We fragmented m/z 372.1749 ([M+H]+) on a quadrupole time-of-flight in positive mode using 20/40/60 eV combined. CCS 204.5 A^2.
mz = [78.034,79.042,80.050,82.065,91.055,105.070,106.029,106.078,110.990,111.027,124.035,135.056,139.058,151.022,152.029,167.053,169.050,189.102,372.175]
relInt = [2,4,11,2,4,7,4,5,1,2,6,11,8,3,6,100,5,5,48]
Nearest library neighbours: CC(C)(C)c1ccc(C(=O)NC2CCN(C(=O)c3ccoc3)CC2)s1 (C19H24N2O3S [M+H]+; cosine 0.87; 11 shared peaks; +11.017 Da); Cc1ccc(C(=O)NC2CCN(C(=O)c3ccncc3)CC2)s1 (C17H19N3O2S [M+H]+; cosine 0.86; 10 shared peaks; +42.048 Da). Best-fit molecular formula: C20H25N3O2S. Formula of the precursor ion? C20H26N3O2S+. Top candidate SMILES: CC(C)(C)c1ccc(C(=O)NC2CCN(C(=O)c3ccncc3)CC2)s1.
